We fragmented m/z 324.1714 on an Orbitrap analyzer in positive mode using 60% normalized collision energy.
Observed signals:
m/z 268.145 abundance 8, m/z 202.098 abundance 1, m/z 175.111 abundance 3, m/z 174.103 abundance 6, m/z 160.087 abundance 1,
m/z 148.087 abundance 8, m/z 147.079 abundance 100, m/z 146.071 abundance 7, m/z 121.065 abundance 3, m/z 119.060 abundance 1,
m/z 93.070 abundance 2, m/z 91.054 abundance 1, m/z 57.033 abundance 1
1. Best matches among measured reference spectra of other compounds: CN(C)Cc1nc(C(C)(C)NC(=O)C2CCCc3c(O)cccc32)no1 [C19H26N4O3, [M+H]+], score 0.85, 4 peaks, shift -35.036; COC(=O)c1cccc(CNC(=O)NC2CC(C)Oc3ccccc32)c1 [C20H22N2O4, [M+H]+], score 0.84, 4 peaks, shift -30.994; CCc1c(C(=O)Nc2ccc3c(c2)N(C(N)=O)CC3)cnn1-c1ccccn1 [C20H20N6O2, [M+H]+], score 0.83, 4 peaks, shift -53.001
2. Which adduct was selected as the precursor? [M+H]+
3. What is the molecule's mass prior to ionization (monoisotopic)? 323.1634
4. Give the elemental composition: C19H21N3O2
5. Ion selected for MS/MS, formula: C19H22N3O2+
6. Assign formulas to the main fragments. 268.145 C16H18N3O+, 174.103 C10H12N3+, 148.087 C8H10N3+, 147.079 C8H9N3+, 146.071 C8H8N3+, 121.065 C8H9O+
7. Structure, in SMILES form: c1cccc2c1n(CCOc1ccccc1)c(=NC(=O)CC)n2C
